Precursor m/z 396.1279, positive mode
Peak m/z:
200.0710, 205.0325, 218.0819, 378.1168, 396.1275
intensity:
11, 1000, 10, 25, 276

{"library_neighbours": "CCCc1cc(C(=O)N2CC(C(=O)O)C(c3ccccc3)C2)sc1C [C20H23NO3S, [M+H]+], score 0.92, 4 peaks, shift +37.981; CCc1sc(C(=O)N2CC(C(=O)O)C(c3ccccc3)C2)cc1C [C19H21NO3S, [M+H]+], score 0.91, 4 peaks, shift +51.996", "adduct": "[M+H]+", "formula": "C22H21NO4S", "precursor_ion": "C22H22NO4S+", "smiles": "COc1ccc2sc(C(=O)N3CC(C(=O)O)C(c4ccccc4)C3)c(C)c2c1", "instrument": "Bruker timsTOF Pro 2", "collision_energy": "20 eV", "ccs": "196.4"}
